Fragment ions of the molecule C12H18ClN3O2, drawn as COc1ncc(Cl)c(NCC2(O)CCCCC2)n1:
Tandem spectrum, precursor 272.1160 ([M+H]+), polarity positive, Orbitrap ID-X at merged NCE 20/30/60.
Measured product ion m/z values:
• mz[272.1168]=71 [C12H19ClN3O2+]
• mz[254.1057]=94 [C12H17ClN3O+]
• mz[160.0272]=100 [C5H7ClN3O+]
• mz[143.0005]=39 [C5H4ClN2O+]
• mz[95.0853]=32 [C7H11+]
• mz[67.0539]=43 [C5H7+]
• mz[55.0540]=10 [C4H7+]
